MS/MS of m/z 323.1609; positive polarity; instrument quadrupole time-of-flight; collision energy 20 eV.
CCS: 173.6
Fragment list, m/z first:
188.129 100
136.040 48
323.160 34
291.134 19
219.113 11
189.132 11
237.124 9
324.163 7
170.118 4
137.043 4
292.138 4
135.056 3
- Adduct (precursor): [M+H]+
- Formula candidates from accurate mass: C16H22N2O5 (+2.3 ppm), C15H27ClO5 (-3.3 ppm), C11H23ClF4N4 (-3.5 ppm); 37 CHNOPSFCl formulas within 10 ppm
- Predicted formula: C16H22N2O5
- Total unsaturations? 7
- 2D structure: COC(=O)CCN(CC1CCCO1)C(=O)c1ccc(C)[nH]c1=O
